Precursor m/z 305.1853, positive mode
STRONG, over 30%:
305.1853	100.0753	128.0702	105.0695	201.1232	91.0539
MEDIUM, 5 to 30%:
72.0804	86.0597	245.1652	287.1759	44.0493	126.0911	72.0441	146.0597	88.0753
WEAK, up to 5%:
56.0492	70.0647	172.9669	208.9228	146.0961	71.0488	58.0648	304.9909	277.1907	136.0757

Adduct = [M+H]+
Neutral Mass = 304.1787
Formula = C17H24N2O3
Smiles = c1cc(NC(=O)CC2OCCN(CC)C2=O)ccc1C(C)C
Instrument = Orbitrap ID-X
Collision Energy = NCE 20/30/60 merged
